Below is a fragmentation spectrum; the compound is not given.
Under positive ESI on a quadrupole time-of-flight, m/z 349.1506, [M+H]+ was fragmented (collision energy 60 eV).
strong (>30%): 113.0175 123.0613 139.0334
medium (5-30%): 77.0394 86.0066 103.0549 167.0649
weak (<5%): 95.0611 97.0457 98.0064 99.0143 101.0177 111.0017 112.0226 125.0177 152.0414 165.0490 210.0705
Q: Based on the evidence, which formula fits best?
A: C17H21FN4OS
Q: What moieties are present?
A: urea, benzene ring, piperidine, thiazole, aryl fluoride
Q: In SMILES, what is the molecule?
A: Cc1ccc(CNC(=O)NC2CCN(c3nccs3)CC2)cc1F
